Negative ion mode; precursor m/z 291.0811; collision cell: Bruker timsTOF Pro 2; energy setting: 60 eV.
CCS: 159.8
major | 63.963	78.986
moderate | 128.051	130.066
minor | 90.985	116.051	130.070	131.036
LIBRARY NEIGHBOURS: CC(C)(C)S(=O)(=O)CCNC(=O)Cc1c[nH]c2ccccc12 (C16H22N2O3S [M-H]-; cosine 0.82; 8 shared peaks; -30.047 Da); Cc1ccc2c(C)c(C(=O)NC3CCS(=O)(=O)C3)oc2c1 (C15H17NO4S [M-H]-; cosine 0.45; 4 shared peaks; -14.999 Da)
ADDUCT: [M-H]-
NEUTRAL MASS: 292.0882
CANDIDATE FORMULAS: C14H16N2O3S (+0.7 ppm), C22H12O (-1.5 ppm), C9H17ClN6OS (+3.7 ppm), C6H12F4N6O3 (-8.0 ppm); 48 CHNOPSFCl formulas within 10 ppm
FORMULA: C14H16N2O3S
PRECURSOR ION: C14H15N2O3S-
FRAGMENTS: 130.066 C9H8N-; 128.051 C9H6N-; 116.051 C8H6N-; 90.985 C2H3O2S-; 78.986 CH3O2S-; 63.963 O2S-
RDBE: 8
SMILES: O=C(Cc1c[nH]c2ccccc12)N1CCS(=O)(=O)CC1
